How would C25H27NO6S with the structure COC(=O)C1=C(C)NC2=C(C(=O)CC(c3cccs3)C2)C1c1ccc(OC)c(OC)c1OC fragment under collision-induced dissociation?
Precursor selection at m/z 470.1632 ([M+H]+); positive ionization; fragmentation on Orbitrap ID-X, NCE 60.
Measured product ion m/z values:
mz = { 97.011, 131.073, 149.047, 158.060, 160.039, 164.071, 186.055, 190.086, 192.066, 218.081, 242.064, 270.058, 302.085 };
height = { 3, 2, 12, 7, 19, 32, 11, 8, 100, 22, 2, 5, 29 };
